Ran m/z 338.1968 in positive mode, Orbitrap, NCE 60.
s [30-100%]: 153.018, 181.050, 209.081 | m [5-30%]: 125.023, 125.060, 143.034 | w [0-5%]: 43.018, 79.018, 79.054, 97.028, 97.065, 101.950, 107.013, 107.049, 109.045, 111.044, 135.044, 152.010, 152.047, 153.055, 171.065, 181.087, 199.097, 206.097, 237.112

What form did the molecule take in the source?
[M+H]+
State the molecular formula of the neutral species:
C18H27NO5
Rings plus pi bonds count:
6
Translate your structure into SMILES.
CCOc1cc(C(=O)NCC2CCCO2)cc(OCC)c1OCC
